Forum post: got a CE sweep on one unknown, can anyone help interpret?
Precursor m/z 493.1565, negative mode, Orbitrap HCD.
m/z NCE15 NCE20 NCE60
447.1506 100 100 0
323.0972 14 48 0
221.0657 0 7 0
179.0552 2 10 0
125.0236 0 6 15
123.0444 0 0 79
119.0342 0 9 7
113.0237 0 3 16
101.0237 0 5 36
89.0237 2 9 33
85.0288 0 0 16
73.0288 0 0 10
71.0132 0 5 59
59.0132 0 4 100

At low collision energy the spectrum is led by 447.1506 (C19H27O12-); at high energy, 59.0132 (C2H3O2-) takes over.
adduct: [M+HCOO]-
fragments: 447.1506 C19H27O12-, 323.0972 C12H19O10-, 125.0236 C6H5O3-, 123.0444 C7H7O2-, 113.0237 C5H5O3-, 101.0237 C4H5O3-, 89.0237 C3H5O3-, 85.0288 C4H5O2-
formula: C19H28O12
smiles: Cc1cc(O)cc(OC2OC(COC3OC(CO)C(O)C(O)C3O)C(O)C(O)C2O)c1
name: Orcinol gentiobioside
main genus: Curculigo
